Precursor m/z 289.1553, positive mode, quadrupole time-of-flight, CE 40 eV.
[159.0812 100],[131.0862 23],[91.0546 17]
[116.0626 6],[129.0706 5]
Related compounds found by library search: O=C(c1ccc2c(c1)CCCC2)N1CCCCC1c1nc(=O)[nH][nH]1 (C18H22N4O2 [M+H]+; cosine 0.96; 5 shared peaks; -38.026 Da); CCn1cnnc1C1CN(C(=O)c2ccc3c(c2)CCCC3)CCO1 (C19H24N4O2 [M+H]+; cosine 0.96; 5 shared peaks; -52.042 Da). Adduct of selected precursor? [M+H]+. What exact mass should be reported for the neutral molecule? 288.1474. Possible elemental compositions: C8H22ClFN6O2 (+1.2 ppm), C13H21FN2O4 (-1.8 ppm), C16H20N2O3 (+2.2 ppm), C14H22F2N2S (+2.9 ppm), C12H24F3O2P (+4.9 ppm); 20 CHNOPSFCl formulas within 10 ppm. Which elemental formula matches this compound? C16H20N2O3. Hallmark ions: 91.0546 = benzyl/tropylium. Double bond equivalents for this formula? 8. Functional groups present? amide, benzene ring, morpholine. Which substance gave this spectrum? 4-(5,6,7,8-tetrahydronaphthalene-2-carbonyl)morpholine-2-carboxamide. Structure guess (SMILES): C(=O)(c1ccc2c(c1)CCCC2)N1CCOC(C(N)=O)C1.
